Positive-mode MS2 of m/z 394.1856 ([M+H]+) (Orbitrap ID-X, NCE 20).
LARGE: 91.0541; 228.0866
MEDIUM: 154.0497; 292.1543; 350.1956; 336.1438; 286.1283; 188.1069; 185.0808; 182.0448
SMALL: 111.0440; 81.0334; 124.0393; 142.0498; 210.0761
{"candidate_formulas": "C20H27NO7 (-1.1 ppm), C14H28N5O6P (+1.5 ppm), C11H26F3N7O3S (+3.4 ppm), C20H31Cl2F2N (-4.7 ppm); 41 CHNOPSFCl formulas within 5 ppm", "formula": "C20H27NO7", "fragments": "350.1956 C19H28NO5+; 336.1438 C17H22NO6+; 292.1543 C16H22NO4+; 286.1283 C13H20NO6+; 228.0866 C10H14NO5+; 188.1069 C12H14NO+; 154.0497 C7H8NO3+; 91.0541 C7H7+", "neutral_losses": "CO2 (carbon dioxide) to 350.1956", "smiles": "CCOC(=O)COC1CC(NC(=O)OCc2ccccc2)C2OC(C)(C)OC12"}
